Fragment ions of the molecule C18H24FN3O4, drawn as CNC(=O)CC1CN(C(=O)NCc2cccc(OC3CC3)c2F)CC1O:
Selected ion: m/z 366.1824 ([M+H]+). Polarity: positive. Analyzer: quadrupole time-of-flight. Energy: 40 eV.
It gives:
major (>30%)	110.061	128.071 [C6H10NO2+]	159.114 [C7H15N2O2+]	185.093
moderate (5-30%)	68.051 [C4H6N+]	74.061 [C3H8NO+]	82.066 [C5H8N+]	98.061 [C5H8NO+]	115.055	124.076 [C7H10NO+]	141.103 [C7H13N2O+]	165.072 [C10H10FO+]
